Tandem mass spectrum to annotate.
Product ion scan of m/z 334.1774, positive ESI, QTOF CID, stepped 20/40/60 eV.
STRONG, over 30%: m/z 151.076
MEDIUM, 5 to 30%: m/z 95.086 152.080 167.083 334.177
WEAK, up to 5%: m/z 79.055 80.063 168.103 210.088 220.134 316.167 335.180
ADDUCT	[M+H]+
FORMULA	C17H23N3O4
GROUPS	amide, furan, pyrazole
NAME	4,5-diethyl-N-[(3S,4S)-4-[(1-methyl-1H-pyrazol-4-yl)oxy]oxolan-3-yl]furan-2-carboxamide
SMILES	CCc1cc(C(=O)NC2COCC2Oc2cnn(C)c2)oc1CC
